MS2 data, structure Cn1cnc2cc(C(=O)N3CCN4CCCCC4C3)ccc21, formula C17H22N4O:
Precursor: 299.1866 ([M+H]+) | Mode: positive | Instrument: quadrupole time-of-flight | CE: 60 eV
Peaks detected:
<5%: m/z 77.0391 [C6H5+]
5-30%: m/z 90.0344, 104.0501, 116.0375 [C7H4N2+], 159.0559 [C9H7N2O+], 159.0678
>30%: m/z 131.0614 [C8H7N2+]
Collision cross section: 177.5
